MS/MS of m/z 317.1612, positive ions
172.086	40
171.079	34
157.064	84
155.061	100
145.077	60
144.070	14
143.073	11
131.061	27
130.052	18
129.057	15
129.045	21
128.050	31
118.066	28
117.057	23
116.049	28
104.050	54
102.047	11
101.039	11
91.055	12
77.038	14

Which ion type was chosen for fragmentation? [M+H]+
MONOISOTOPIC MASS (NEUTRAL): 316.1535
Q: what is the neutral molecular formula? C16H20N4O3
Fragment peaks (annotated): 172.086 C10H10N3+, 155.061 C10H7N2+, 145.077 C9H9N2+, 128.050 C9H6N+, 104.050 C7H6N+
What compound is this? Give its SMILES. CN(C(=O)c1cccc(Nc2cnn(C)c2)c1)C1COCC1O
MS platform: Bruker timsTOF Pro 2
CE: 60 eV
CCS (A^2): 177.6
